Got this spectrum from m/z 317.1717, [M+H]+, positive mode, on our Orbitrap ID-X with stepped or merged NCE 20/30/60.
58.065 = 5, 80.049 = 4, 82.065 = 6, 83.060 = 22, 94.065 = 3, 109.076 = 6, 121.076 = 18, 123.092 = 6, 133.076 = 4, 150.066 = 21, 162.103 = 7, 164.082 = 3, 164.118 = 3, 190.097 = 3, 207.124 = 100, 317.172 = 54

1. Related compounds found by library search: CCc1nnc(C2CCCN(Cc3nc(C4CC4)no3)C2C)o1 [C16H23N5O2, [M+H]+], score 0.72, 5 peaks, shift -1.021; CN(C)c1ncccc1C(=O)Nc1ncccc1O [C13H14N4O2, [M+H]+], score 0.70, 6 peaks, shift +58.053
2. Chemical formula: C15H20N6O2
3. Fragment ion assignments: 207.124 C10H15N4O+; 162.103 C9H12N3+; 150.066 C7H8N3O+; 121.076 C7H9N2+; 83.060 C4H7N2+
4. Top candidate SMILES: N(C(=O)c1nc(C2CC2)no1)C1CN(C)CC1c1cncn1C
5. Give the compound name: 3-cyclopropyl-N-[(3S,4R)-1-methyl-4-(1-methyl-1H-imidazol-5-yl)pyrrolidin-3-yl]-1,2,4-oxadiazole-5-carboxamide
